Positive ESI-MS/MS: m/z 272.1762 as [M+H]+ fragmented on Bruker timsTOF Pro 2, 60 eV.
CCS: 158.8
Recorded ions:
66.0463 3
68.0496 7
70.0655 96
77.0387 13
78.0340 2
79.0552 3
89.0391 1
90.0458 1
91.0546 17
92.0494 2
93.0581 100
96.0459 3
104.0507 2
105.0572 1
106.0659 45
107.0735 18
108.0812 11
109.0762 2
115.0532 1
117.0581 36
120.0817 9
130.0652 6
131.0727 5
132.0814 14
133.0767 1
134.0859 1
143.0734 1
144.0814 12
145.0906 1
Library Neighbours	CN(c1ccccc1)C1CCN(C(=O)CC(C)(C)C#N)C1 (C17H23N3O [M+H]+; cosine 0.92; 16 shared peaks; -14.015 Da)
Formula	C16H21N3O
Fragments	117.0581 C8H7N+, 107.0735 C7H9N+, 106.0659 C7H8N+, 93.0581 C6H7N+, 70.0655 C4H8N+
Diagnostic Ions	77.0387 = phenyl, 70.0655 = pyrrolinium (proline/pyrrolidine immonium)
Groups	amide, aniline nitrogen, nitrile, benzene ring, pyrrolidine
Smiles	CN(c1ccccc1)C1CCN(C(=O)CCCC#N)C1
